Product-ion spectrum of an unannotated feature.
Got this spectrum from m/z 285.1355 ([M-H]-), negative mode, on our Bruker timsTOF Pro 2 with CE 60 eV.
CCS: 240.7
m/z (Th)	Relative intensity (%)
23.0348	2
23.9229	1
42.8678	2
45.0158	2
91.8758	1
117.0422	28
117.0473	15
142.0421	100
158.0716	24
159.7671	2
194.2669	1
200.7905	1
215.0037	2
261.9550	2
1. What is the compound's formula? C15H18N4O2
2. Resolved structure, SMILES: CNc1nc(N2CCCC(C(=O)O)C2)nc2ccccc12
